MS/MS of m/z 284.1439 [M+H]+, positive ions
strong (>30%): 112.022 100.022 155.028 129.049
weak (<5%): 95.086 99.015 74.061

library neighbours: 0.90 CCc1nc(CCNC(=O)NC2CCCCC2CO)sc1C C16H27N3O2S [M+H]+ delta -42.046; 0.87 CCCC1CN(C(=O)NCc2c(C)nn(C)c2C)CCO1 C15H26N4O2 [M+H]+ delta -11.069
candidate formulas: C21H17N (+1.9 ppm), C13H21N3O2S (+4.2 ppm), C8H22ClN7S (+7.2 ppm), C10H25N3O2S2 (-7.8 ppm), C10H19F2N3O4 (+8.0 ppm); 20 CHNOPSFCl formulas within 10 ppm
formula: C13H21N3O2S
fragments: 155.028 C6H7N2OS+, 112.022 C5H6NS+, 100.022 C4H6NS+
name: 1-(2,2-dimethyloxan-4-yl)-3-[2-(1,3-thiazol-2-yl)ethyl]urea
smiles: CC1(C)CC(NC(=O)NCCc2nccs2)CCO1
instrument: Bruker timsTOF Pro 2
collision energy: 40 eV
